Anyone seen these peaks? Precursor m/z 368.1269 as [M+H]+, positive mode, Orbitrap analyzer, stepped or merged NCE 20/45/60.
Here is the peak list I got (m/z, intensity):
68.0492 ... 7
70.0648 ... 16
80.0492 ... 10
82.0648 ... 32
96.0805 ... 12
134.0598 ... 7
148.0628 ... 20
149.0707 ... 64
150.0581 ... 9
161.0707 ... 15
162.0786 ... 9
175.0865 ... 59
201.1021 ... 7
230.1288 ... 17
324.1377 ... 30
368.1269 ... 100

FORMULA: C16H21N3O5S
SMILES: Cc1ccc2oc(N3CCN(CCS(=O)(=O)CC(=O)O)CC3)nc2c1
